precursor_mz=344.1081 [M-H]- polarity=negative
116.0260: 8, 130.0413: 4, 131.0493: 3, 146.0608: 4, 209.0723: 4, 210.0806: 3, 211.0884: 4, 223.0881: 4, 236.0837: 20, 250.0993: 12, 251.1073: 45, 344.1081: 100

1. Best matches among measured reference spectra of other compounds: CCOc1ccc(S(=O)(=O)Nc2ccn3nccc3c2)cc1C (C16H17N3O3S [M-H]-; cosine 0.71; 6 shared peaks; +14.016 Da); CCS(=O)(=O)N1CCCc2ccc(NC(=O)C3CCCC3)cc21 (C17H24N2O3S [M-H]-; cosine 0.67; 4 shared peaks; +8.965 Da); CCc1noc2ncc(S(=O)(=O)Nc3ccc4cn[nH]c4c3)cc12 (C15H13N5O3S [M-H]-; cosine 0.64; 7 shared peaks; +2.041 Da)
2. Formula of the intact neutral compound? C17H19N3O3S
3. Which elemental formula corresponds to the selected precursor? C17H18N3O3S-
4. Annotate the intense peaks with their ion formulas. 131.0493 C9H7O-, 130.0413 C7H4N3-
5. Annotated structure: n1cc2ccc(NS(=O)(=O)c3cc(C)c(OCC)cc3C)cc2[nH]1
6. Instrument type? Bruker timsTOF Pro 2
7. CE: 20/40/60 eV combined
8. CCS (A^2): 184.3
